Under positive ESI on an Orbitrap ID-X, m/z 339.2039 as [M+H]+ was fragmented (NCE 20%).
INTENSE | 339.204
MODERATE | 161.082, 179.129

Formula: C17H22N8
Fragments: 179.129 C9H15N4+; 161.082 C8H9N4+
Smiles: CCNc1cc(C)nc(N2CCN(c3ncnc4[nH]ccc34)CC2)n1
